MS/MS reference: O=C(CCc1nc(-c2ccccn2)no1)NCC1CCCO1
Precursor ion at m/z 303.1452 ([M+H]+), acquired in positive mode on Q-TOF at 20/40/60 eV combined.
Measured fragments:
78.034 19 C5H4N+
120.056 90 C6H6N3+
174.067 29 C9H8N3O+
201.078 8 C10H9N4O+
202.063 22 C10H8N3O2+
219.089 11 C10H11N4O2+
285.135 11 C15H17N4O2+
303.146 100 C15H19N4O3+
CCS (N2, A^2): 164.5
